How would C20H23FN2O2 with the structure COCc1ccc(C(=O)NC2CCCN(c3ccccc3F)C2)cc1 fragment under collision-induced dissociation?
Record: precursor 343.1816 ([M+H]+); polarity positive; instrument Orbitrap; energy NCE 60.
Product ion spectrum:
m/z 55.0543, intensità 10; m/z 67.0543, intensità 3; m/z 89.0386, intensità 92; m/z 109.0449, intensità 3; m/z 118.0414, intensità 3; m/z 121.0649, intensità 3; m/z 122.0401, intensità 41; m/z 124.0558, intensità 12; m/z 136.0559, intensità 16; m/z 137.0638, intensità 5; m/z 148.0559, intensità 5; m/z 149.0599, intensità 100; m/z 150.0715, intensità 31; m/z 163.0793, intensità 3; m/z 176.0873, intensità 8; m/z 178.1030, intensità 65
